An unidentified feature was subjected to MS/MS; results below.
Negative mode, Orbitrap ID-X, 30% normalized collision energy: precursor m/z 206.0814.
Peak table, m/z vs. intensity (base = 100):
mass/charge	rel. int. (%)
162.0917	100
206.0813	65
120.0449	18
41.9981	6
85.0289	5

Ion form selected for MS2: [M-H]-
Top-ranked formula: C11H13NO3
Identify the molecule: N-benzoyl-2-methylalanine
SMILES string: CC(C)(NC(=O)c1ccccc1)C(=O)O
